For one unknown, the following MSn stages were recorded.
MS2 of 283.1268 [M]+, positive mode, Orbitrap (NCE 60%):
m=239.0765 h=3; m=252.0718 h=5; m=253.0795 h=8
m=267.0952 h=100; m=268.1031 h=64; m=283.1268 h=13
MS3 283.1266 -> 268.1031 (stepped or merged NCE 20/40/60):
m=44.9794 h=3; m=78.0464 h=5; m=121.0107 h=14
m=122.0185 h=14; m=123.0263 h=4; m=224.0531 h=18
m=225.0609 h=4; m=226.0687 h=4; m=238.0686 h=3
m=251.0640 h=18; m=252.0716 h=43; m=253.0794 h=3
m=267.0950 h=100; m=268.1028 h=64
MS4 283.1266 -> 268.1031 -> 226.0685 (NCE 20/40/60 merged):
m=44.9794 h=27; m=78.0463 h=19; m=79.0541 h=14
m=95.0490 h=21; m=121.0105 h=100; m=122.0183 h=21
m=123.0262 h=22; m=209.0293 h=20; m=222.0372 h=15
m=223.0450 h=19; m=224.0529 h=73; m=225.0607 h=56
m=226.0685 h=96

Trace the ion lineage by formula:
C17H19N2S+ -(CH3)-> C16H16N2S+ -(C2H4N)-> C14H12NS+
Question: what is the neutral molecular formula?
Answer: C17H19N2S+
Question: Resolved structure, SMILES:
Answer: Cc1ccc2c(c1)sc(-c1ccc(N(C)C)cc1)[n+]2C
